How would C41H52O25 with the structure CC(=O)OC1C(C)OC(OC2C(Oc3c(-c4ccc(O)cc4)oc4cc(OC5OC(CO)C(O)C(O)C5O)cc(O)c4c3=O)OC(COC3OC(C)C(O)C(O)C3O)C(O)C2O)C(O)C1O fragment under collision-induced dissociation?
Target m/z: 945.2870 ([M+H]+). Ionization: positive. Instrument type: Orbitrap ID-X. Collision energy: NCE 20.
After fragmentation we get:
449.1074 4%; 335.1341 3%; 317.1234 3%; 287.0554 100%; 239.0918 3%; 189.0760 23%; 153.0547 2%; 147.0655 2%; 129.0546 15%; 111.0440 7%; 85.0284 4%; 83.0491 2%
